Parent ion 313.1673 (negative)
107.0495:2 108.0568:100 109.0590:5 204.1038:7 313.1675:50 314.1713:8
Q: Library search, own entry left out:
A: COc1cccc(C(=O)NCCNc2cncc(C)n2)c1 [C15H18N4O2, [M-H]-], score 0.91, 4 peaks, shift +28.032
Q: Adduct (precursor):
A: [M-H]-
Q: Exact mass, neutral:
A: 314.1743
Q: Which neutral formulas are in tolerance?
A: C17H22N4O2 (+1.0 ppm), C16H26O6 (+5.2 ppm), C10H27N4O5P (+8.5 ppm); 29 CHNOPSFCl formulas within 10 ppm
Q: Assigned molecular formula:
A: C17H22N4O2
Q: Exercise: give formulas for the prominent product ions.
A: 204.1038 C12H14NO2-; 108.0568 C5H6N3-
Q: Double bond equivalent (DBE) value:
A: 9
Q: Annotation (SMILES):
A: CC(C)c1ccc(O)c(C(=O)NCCn2cnnc2C2CC2)c1
Q: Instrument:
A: Bruker timsTOF Pro 2
Q: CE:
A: stepped 20/40/60 eV
Q: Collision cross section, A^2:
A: 184.8
